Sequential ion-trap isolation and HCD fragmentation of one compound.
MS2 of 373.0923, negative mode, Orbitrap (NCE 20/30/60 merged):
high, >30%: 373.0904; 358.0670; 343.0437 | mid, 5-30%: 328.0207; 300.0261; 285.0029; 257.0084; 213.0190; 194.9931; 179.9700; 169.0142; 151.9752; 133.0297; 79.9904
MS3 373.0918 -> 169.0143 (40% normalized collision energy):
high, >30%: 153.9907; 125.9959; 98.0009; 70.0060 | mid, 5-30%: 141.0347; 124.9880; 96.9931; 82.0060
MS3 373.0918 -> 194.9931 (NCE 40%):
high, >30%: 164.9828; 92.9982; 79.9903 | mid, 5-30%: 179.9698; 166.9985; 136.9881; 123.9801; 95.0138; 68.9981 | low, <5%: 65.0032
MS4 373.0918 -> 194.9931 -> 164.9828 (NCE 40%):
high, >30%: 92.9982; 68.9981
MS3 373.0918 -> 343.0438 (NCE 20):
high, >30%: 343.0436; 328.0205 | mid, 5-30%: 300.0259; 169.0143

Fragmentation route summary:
C19H17O8- -(C2H6)-> C17H11O8-
Adduct: [M-H]-
Formula: C19H18O8
Class: Phenylpropanoids and polyketides > Flavonoids > O-methylated flavonoids
Np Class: Shikimates and Phenylpropanoids > Flavonoids
Smiles: COc1cccc(O)c1-c1cc(=O)c2c(O)c(OC)c(OC)c(OC)c2o1
Name: Skullcapflavone II
